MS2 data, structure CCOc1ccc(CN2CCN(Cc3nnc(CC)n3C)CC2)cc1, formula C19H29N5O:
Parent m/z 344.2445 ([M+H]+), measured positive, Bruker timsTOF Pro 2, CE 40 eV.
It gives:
BIG PEAKS: 107.050 [C7H7O+] 135.081 [C9H11O+]. MID-SIZE PEAKS: 233.163 [C14H21N2O+].
